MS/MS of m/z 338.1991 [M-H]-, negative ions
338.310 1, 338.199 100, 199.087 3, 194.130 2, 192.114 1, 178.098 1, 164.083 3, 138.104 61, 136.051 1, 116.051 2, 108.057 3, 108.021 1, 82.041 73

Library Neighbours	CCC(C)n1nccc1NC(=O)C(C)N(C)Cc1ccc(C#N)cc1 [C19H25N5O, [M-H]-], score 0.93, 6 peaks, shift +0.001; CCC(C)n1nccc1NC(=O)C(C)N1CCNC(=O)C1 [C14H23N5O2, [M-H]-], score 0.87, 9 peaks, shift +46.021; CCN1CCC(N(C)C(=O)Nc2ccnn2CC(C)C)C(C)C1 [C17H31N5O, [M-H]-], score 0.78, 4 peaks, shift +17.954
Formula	C19H25N5O
Fragments	199.087 C12H11N2O-; 138.104 C7H12N3-; 82.041 C3H4N3-
Name	N-[1-(butan-2-yl)-1H-pyrazol-5-yl]-2-{[(3-cyanophenyl)methyl](methyl)amino}propanamide
Smiles	n1ccc(NC(=O)C(C)N(C)Cc2cccc(C#N)c2)n1C(C)CC
Instrument	Bruker timsTOF Pro 2
Collision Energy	stepped 20/40/60 eV
Ccs	189.1
